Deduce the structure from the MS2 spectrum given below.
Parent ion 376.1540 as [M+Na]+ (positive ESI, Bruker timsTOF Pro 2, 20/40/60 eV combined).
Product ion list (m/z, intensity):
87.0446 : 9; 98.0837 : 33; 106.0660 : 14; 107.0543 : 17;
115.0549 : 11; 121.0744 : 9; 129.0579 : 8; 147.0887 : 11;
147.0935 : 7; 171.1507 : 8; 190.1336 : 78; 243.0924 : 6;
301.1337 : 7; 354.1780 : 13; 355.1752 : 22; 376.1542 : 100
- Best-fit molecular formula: C19H20FN5O
- Translate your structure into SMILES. Fc1ccc(-c2noc(CN3CCN(Cc4ccccn4)CC3)n2)cc1
